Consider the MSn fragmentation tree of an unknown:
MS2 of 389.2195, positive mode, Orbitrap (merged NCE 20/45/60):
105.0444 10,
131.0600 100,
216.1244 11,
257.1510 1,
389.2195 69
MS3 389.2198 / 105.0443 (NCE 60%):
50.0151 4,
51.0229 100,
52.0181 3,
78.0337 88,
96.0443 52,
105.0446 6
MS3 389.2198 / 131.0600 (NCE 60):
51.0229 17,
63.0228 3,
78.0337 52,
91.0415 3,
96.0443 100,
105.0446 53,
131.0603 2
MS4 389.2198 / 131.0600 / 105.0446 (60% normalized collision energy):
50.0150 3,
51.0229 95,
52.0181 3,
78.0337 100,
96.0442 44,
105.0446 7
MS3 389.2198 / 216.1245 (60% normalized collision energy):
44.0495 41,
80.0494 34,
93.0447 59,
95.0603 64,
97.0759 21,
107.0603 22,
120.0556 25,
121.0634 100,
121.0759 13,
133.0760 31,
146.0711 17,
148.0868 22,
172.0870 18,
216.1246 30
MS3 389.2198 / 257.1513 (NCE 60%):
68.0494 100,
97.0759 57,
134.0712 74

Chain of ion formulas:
C21H25N8+, minus C15H20N6 gives C6H5N2+
C21H25N8+, minus C13H18N6 gives C8H7N2+, minus C2H2 gives C6H5N2+
C21H25N8+, minus C10H11N3 gives C11H14N5+
C21H25N8+, minus C8H8N2 gives C13H17N6+
adduct: [M+H]+
formula: C21H24N8
smiles: Cc1cc(C)n(-c2cc(N3CCN(Cc4cn5ccccc5n4)CC3)ncn2)n1
